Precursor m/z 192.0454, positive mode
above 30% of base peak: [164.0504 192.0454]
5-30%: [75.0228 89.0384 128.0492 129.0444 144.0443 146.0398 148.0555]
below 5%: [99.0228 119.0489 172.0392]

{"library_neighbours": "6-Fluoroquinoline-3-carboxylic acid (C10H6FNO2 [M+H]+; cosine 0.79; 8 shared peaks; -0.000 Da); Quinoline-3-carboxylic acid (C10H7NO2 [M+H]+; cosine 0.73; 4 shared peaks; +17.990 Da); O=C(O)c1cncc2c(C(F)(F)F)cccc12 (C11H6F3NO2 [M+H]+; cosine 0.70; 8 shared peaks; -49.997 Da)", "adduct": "[M+H]+", "formula": "C10H6FNO2", "fragments": "172.0392 C10H6NO2+; 164.0504 C9H7FNO+; 148.0555 C9H7FN+; 146.0398 C9H5FN+; 144.0443 C9H6NO+; 128.0492 C9H6N+", "groups": "carboxylic acid, benzene ring, pyridine, aryl fluoride", "smiles": "O=C(O)c1cnc2c(F)cccc2c1", "instrument": "Orbitrap ID-X, MSn scans merged into one pseudo-MS2", "collision_energy": "stepped or merged NCE 20/40/45/60"}
